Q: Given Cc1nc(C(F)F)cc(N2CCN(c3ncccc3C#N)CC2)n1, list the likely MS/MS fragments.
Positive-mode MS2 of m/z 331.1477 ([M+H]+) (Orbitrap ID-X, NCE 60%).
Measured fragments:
x: [98.0399,105.0445,119.0414,119.0601,121.0395,125.0508,130.0398,139.0665,143.0415,144.0554,145.0570,145.0761,146.0711,157.0633,159.0728,165.0696,172.0868,173.0821,184.0881,186.0837]
rel_int: [9.1,9.9,9.9,5.5,9.4,31.5,6.3,12.1,9.5,5.0,20.4,5.1,38.4,6.0,13.7,7.5,100.0,4.5,14.1,65.7]
assignment: [null,"C6H5N2+",null,"C7H7N2+",null,"C6H6FN2+","C7H4N3+",null,"C6H5F2N2+","C8H6N3+","C6H7F2N2+","C9H9N2+","C8H8N3+",null,null,null,"C10H10N3+","C9H9N4+",null,"C8H10F2N3+"]
